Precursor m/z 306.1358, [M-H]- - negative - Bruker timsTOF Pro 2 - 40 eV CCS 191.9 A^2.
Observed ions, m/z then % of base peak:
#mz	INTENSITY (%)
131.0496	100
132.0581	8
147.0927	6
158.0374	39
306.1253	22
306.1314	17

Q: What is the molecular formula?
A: C17H17N5O
Q: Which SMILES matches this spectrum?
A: O=C(Nc1ccc2nc[nH]c2c1)c1ccc(NCC2CC2)nc1
